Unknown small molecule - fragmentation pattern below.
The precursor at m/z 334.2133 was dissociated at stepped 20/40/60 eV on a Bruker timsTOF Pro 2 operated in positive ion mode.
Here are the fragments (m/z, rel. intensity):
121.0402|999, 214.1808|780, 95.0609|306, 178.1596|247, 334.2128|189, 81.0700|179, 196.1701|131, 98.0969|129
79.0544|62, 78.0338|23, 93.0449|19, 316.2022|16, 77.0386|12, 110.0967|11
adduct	[M+H]+
neutral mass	333.2052
formula	C18H27N3O3
groups	alcohol, urea, pyridine
smiles	OC1(CN(CC2(O)CCCC2)C(=O)Nc2ccncc2)CCCC1
